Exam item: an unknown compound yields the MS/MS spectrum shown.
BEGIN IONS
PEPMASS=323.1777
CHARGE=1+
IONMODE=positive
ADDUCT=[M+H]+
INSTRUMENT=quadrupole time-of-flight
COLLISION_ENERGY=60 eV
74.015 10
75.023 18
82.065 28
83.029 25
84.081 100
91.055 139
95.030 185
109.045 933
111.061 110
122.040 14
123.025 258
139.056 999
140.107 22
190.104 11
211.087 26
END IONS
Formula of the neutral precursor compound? C17H23FN2O3. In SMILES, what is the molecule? CCC(=O)NC1CCCN(C(C(=O)OC)c2ccc(F)cc2)C1.
